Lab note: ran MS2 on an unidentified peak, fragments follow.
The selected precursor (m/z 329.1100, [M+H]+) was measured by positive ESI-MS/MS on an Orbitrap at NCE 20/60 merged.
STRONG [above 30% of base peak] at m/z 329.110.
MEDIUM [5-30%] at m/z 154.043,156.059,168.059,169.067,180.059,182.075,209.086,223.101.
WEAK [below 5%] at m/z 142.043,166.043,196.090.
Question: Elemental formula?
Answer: C13H20N4O2S2
Question: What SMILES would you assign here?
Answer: CSc1nc(C)cc(N2CCN(S(=O)(=O)C3CC3)CC2)n1
Question: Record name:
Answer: 4-[4-(cyclopropanesulfonyl)piperazin-1-yl]-6-methyl-2-(methylsulfanyl)pyrimidine
